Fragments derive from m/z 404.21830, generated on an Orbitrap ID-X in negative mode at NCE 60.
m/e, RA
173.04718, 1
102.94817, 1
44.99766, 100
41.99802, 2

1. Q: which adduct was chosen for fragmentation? [M+HCOO]-
2. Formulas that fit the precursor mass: C20H29N3O3 (-2.2 ppm), C11H31FN7O3P (-2.5 ppm), C18H28F3N3O (+4.6 ppm); 15 CHNOPSFCl formulas within 5 ppm
3. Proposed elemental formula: C20H29N3O3
4. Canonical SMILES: CCOc1ccc(N2CC(NC(=O)NC3CCCCC3C)CC2=O)cc1
